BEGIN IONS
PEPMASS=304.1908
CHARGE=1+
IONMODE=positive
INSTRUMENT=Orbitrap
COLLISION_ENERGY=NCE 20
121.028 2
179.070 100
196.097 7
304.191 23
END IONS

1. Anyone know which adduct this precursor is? [M+H]+
2. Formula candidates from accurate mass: C18H25NO3 (+0.3 ppm), C16H27F2NS (+1.0 ppm), C15H26FNO4 (-3.5 ppm), C12H26N5O2P (+3.7 ppm), C13H25F4NO2 (+4.6 ppm); 8 CHNOPSFCl formulas within 5 ppm
3. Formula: C18H25NO3
4. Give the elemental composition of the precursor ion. C18H26NO3+
5. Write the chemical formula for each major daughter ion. 196.097 C10H14NO3+, 179.070 C10H11O3+
6. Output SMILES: COCCOc1ccc(C(=O)NCCC2=CCCCC2)cc1
7. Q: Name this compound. N-[2-(1-cyclohexen-1-yl)ethyl]-4-(2-methoxyethoxy)benzamide
